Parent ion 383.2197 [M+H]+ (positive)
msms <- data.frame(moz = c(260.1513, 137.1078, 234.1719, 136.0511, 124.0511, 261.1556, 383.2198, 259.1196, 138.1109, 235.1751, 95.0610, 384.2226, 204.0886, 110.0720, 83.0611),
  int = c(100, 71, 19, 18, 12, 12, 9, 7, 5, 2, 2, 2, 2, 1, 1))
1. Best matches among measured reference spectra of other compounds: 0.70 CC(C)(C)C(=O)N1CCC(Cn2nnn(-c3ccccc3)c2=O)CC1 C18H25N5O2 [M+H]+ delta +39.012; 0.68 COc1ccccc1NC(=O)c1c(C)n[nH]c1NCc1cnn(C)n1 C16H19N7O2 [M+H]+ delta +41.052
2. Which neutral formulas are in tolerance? C18H39O2PS2 (-1.3 ppm), C20H26N6O2 (+1.8 ppm), C24H30O4 (-5.2 ppm), C21H31FO5 (-8.2 ppm), C14H31FN6O3S (-10.0 ppm); 55 CHNOPSFCl formulas within 10 ppm
3. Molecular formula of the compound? C20H26N6O2
4. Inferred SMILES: COc1ccccc1NC(=O)c1c(C)n[nH]c1NCc1ccnn1CC(C)C
5. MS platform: Bruker timsTOF Pro 2
6. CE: 20 eV
7. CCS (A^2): 200.2
